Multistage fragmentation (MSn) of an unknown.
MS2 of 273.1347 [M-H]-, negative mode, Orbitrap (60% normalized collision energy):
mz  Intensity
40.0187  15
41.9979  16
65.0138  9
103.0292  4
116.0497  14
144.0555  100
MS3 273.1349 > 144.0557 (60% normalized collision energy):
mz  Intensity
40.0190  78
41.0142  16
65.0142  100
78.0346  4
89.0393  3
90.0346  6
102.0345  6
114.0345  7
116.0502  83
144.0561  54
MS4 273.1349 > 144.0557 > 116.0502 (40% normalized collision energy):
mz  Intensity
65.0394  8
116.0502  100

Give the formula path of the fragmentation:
C14H17N4O2- -(C6H11NO2)-> C8H6N3- -(N2)-> C8H6N-
formula	C14H18N4O2
smiles	CC(C)C(CO)NC(=O)c1cc(-c2ccncc2)n[nH]1
